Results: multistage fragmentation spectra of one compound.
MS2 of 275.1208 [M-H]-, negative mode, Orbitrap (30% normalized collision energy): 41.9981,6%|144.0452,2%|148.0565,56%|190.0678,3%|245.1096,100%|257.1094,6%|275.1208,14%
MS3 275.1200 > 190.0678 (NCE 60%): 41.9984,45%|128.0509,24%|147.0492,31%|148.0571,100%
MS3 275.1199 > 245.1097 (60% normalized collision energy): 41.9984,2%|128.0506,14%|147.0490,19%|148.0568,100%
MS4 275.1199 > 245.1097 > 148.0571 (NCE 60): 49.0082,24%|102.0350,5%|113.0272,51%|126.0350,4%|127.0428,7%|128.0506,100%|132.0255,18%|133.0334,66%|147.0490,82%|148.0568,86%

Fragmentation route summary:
C15H16FN2O2- -(CH2O)-> C14H14FN2O- -(C5H7NO)-> C9H7FN-
Formula: C15H17FN2O2
Smiles: c1c(F)cc2[nH]c(C(=O)NC3(CCO)CC3)cc2c1C
